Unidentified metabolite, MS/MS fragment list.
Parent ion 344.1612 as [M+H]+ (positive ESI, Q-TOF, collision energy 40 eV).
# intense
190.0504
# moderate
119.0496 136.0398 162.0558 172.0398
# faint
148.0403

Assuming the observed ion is [M+H]+, M is 344.1612 - 1.0073 = 343.1539 Da.
There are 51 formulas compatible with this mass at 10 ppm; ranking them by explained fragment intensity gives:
C18H21N3O4 +2.1 ppm, 100%
C9H20F3N9S +7.2 ppm, 96%
C11H21N9O2S +0.1 ppm, 93%
C13H22ClN7O2 +4.6 ppm, 93%
C12H22N7O3P +5.1 ppm, 93%
Of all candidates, C18H21N3O4 explains the product ions best (+2.1 ppm, RDBE 10).
Product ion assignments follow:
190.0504 C10H8NO3+, loss of C8H14N2O
172.0398 C10H6NO2+, loss of C8H16N2O2
162.0558 C9H8NO2+, loss of C9H14N2O2
136.0398 C7H6NO2+, loss of C11H16N2O2
119.0496 C8H7O+, loss of C10H15N3O3
Our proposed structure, CC1Oc2c(cccc2C(=O)N2CCC(N3CCCC3=O)C2)NC1=O, matches the formula C18H21N3O4.
